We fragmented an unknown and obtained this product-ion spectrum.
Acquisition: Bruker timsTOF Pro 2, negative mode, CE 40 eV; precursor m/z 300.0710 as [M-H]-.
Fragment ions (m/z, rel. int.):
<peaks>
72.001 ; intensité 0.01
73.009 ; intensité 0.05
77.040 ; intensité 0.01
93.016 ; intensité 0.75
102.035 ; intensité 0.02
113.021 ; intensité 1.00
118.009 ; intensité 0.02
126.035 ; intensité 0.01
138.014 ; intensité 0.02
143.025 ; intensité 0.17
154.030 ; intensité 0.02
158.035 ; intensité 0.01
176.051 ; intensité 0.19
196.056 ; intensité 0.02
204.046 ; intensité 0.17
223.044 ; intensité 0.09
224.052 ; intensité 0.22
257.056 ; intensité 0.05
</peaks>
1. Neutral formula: C14H9F2N5O
2. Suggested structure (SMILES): O=C(Nc1ccccc1-c1nn[nH]n1)c1cc(F)ccc1F
